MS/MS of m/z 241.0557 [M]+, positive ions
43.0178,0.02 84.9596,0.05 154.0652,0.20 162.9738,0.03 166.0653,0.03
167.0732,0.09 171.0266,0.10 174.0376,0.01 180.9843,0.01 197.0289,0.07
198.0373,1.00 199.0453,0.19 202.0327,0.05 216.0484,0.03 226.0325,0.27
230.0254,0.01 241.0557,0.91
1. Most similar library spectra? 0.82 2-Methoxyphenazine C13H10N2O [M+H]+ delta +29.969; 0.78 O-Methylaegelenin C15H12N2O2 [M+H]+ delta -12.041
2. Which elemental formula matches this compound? C14H11NOS
3. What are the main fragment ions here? 226.0325 C13H8NOS+; 199.0453 C12H9NS+; 198.0373 C12H8NS+
4. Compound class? Phenothiazines
5. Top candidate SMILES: CC(=O)c1ccc2c(c1)Nc1ccccc1S2
6. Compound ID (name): 2-Acetylphenothiazine
7. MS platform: Orbitrap ID-X
8. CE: merged NCE 20/45/60
